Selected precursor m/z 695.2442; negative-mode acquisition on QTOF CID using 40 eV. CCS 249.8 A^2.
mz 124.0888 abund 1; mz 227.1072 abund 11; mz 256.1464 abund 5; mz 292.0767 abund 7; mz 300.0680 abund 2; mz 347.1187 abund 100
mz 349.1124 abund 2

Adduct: [2M-H]-
Neutral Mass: 348.1256
Formula: C16H20N4O3S
Smiles: Cc1nn(C)c(NC(=O)c2cccc(S(=O)(=O)NC3CC3)c2)c1C
